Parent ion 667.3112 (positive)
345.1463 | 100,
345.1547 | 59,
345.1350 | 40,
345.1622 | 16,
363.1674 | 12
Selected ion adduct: [2M+Na]+
Composition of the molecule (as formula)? C16H20F2N4O
MS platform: Bruker timsTOF Pro 2
Which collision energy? 20/40/60 eV combined
CCS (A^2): 261.2
